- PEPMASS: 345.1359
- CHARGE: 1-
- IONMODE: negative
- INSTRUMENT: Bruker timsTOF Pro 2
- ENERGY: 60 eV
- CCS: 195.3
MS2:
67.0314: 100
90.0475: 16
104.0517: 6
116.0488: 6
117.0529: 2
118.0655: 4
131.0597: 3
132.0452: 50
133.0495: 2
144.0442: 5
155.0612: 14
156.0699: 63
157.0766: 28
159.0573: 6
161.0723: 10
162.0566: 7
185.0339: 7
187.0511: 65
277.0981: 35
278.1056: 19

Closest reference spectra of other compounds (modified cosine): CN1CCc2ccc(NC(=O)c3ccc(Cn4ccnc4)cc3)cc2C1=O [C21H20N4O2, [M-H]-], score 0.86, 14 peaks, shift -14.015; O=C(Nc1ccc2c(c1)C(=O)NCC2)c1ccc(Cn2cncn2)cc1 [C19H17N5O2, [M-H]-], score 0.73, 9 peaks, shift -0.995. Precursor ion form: [M-H]-. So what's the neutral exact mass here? 346.1430. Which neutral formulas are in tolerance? C20H18N4O2 (+0.6 ppm), C20H26OS2 (+1.9 ppm), C19H23ClN2O2 (-4.7 ppm), C14H29Cl2FN2S (+5.6 ppm); 72 CHNOPSFCl formulas within 10 ppm. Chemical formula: C20H18N4O2. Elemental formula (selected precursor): C20H17N4O2-. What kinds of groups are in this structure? amide, lactam, benzene ring, imidazole. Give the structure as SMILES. O=C(Nc1ccc2c(c1)C(=O)NCC2)c1ccc(Cn2ccnc2)cc1.
